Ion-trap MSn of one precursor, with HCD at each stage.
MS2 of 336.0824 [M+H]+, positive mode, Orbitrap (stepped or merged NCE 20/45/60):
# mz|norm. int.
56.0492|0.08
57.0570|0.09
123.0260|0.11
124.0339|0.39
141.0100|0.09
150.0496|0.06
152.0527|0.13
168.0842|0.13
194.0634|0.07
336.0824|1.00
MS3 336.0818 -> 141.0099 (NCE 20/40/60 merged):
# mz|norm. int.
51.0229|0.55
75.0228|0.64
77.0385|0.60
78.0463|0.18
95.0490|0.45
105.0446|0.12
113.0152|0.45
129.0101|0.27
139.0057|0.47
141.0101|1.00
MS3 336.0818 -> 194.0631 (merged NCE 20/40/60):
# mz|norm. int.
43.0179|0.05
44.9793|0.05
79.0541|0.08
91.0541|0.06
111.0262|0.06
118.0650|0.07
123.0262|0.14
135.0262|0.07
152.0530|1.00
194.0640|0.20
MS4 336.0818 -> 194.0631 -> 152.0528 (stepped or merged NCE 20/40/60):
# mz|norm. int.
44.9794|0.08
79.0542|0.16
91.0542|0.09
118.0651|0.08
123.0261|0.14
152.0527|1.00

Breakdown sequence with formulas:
C17H19ClNO2S+ -(C10H13NOS)-> C7H6ClO+
C17H19ClNO2S+ -(C7H7ClO)-> C10H12NOS+ -(C2H2O)-> C8H10NS+
Formula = C17H18ClNO2S
Smiles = O=C(COc1ccc(Cl)cc1)N1CCC(c2ccsc2)CC1
